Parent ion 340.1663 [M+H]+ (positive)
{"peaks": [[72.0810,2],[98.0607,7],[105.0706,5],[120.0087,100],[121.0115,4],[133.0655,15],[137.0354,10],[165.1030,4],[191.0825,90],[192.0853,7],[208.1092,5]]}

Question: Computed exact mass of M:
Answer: 339.1583
Question: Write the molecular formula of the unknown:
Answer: C19H21N3O3
Question: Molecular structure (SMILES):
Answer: O=C(NC1c2ccccc2CC1O)c1c[nH]c(C(=O)N2CCCC2)c1
Question: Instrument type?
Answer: Bruker timsTOF Pro 2
Question: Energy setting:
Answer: 40 eV
Question: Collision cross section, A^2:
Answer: 187.4
